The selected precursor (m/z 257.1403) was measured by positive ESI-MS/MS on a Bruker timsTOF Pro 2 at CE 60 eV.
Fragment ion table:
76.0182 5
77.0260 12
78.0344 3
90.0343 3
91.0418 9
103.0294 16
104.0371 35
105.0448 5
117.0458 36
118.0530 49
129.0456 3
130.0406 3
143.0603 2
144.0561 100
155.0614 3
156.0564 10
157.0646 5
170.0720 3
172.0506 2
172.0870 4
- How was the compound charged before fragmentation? [M+H]+
- Identify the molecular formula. C14H16N4O
- Proposed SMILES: N#Cc1ccc(N2CCCC2C(=O)NC2CC2)cn1
